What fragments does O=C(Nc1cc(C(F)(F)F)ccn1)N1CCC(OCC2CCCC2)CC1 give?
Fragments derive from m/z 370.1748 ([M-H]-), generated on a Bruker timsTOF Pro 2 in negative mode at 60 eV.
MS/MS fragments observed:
DOMINANT [30-100%]	97.0651,112.0007,134.0192,161.0335,187.0111
INTERMEDIATE [5-30%]	159.0172
CCS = 211.2
